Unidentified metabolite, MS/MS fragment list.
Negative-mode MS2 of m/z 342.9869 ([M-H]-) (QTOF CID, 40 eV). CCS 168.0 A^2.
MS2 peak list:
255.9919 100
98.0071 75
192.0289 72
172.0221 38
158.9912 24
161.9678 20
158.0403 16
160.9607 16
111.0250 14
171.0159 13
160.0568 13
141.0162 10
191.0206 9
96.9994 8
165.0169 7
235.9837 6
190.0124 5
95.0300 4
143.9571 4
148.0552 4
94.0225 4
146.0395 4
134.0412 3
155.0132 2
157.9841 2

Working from [M-H]-: M = 342.9869 + 1.0073 = 343.9942 Da.
With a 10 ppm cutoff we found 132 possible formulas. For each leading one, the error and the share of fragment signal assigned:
C10H9ClF3N2O4P +0.4 ppm, 100%
C7H8Cl2F2N8S +1.2 ppm, 100%
C12H9FN2O5S2 +1.4 ppm, 100%
Candidates C12H9FN2O5S2 and C7H8Cl2F2N8S share identical fragment coverage; final call C12H9FN2O5S2 (+1.4 ppm, RDBE 9).
My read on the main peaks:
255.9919 C10H7FNO2S2-, loss of C2HNO3
235.9837 C10H6NO2S2-, loss of C2H2FNO3
161.9678 C4H4NO2S2-, loss of C8H4FNO3
160.9607 C4H3NO2S2-, loss of C8H5FNO3
111.0250 C6H4FO-, loss of C6H4N2O4S2
98.0071 C4H4NS-, loss of C8H4FNO5S
96.9994 C4H3NS-, loss of C8H5FNO5S
Q: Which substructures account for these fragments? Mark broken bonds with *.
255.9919 *c1ccc(S(=O)(=O)Nc2ccsc2*)cc1F
161.9678 *c1sccc1NS(*)(=O)=O
160.9607 *c1sccc1NS(*)(=O)=O
98.0071 *Nc1ccsc1*
The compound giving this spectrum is 4-[(2-carbamoylthiophen-3-yl)sulfamoyl]-2-fluorobenzoic acid, C12H9FN2O5S2, SMILES c1c(S(=O)(=O)Nc2ccsc2C(N)=O)ccc(C(=O)O)c1F.
